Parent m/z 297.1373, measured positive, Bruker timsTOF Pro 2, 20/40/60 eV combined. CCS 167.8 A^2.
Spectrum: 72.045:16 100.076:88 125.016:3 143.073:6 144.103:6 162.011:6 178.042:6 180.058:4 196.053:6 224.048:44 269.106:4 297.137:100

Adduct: [M+H]+
Neutral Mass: 296.1292
Precursor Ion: C15H22ClN2O2+
Fragments: 224.048 C11H11ClNO2+, 100.076 C5H10NO+, 72.045 C3H6NO+
Diagnostic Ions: 125.016 = chlorobenzyl, 100.076 = methylene-morpholinium
Formula: C15H21ClN2O2
Groups: urea, benzene ring, morpholine, aryl chloride
Smiles: CCN(CC)C(=O)N1CCOC(c2cccc(Cl)c2)C1
Name: 2-(3-chlorophenyl)-N,N-diethylmorpholine-4-carboxamide
